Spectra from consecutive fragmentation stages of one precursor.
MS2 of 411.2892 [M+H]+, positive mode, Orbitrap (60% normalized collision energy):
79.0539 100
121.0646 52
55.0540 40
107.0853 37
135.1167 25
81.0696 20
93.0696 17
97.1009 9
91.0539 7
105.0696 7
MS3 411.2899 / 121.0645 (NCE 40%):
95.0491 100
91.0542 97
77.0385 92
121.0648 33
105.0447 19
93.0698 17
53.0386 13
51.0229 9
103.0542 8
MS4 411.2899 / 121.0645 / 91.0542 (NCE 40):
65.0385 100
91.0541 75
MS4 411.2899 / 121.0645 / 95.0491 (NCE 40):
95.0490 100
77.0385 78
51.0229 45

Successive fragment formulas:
C27H39O3+, minus C19H30O2 gives C8H9O+, minus CH2O gives C7H7+
C27H39O3+, minus C19H30O2 gives C8H9O+, minus C2H2 gives C6H7O+
{"formula": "C27H38O3", "class": "Steroids and steroid derivatives / Steroid esters", "smiles": "C1CC(OC(=O)CCC2CCCC2)C2(C)CCC3C(CCC4=CC(=O)C=CC43C)C12", "name": "Boldenone Cypionate"}
